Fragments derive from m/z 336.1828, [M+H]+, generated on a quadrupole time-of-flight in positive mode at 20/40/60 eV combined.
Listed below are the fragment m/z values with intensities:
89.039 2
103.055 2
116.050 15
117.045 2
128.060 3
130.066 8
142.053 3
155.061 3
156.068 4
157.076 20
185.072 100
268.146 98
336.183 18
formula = C19H21N5O
groups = amide, benzene ring, pyrrolidine, pyrazole
smiles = Cc1ccnn1-c1ccc(C(=O)N2CCCC2Cn2cccn2)cc1
